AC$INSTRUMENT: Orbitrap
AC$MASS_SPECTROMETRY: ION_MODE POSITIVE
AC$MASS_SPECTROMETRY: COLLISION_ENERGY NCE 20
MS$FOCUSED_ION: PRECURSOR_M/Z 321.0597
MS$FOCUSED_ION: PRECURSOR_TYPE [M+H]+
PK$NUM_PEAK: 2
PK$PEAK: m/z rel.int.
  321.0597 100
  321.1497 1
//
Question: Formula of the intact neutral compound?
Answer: C15H17BrN2O
